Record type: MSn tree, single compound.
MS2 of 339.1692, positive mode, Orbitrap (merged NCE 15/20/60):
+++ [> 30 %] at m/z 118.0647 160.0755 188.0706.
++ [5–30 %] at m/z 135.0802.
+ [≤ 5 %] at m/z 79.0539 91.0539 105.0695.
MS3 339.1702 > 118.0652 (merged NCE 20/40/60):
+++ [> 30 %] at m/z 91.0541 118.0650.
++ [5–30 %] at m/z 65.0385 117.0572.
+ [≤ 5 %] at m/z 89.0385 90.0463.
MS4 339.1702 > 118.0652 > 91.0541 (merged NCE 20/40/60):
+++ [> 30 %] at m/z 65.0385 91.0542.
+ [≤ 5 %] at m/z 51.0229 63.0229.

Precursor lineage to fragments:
C20H23N2O3+ -(C12H15NO3)-> C8H8N+ -(CHN)-> C7H7+
- What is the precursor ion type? [M+H]+
- Molecular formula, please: C20H22N2O3
- Output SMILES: COc1cc(C)cc(CNC(=O)C2Cc3ccccc3N2C(C)=O)c1
